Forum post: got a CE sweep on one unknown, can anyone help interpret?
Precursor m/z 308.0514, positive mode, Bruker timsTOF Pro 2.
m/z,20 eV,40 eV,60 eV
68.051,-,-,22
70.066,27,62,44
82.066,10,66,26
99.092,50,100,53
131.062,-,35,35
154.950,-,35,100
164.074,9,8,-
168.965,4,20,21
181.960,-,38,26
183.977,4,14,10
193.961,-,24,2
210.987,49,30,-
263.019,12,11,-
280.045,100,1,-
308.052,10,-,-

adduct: [M+H]+
fragments: 154.950 C6H4Br+; 82.066 C5H8N+; 70.066 C4H8N+; 68.051 C4H6N+
formula: C12H14BrN5
smiles: Brc1ccc(-c2nnn(CC3CCNC3)n2)cc1
